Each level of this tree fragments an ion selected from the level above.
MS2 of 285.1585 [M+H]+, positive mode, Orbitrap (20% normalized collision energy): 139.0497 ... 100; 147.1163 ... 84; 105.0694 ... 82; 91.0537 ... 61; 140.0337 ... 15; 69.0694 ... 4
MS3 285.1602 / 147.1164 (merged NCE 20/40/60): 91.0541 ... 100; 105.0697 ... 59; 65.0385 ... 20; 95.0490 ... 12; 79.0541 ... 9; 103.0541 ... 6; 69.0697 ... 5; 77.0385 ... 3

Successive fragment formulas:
C17H21N2O2+, minus C6H6N2O2 gives C11H15+
formula: C17H20N2O2
smiles: C(=O)(NC(c1ccccc1)C(C)(C)C)c1cccc(=O)[nH]1
name: N-(2,2-dimethyl-1-phenylpropyl)-6-oxo-1,6-dihydropyridine-2-carboxamide
